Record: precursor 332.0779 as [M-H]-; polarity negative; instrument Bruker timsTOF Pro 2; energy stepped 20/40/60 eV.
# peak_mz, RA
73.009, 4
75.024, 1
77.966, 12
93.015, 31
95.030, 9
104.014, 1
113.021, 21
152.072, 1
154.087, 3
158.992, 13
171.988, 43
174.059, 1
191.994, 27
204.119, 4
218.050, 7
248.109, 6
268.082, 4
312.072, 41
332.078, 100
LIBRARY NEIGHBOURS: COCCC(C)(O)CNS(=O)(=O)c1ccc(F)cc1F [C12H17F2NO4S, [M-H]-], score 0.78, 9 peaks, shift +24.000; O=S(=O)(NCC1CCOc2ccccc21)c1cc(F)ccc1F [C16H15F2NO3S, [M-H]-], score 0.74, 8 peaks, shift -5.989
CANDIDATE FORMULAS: C11H12N9O2P (+0.1 ppm), C14H17F2NO4S (+1.6 ppm), C10H20ClNO9 (+7.6 ppm), C9H20NO10P (+8.1 ppm), C12H11N7O5 (+9.0 ppm); 73 CHNOPSFCl formulas within 10 ppm
FORMULA: C14H17F2NO4S
PRECURSOR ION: C14H16F2NO4S-
SMILES: O=C(O)C1CCC(CNS(=O)(=O)c2c(F)cccc2F)CC1
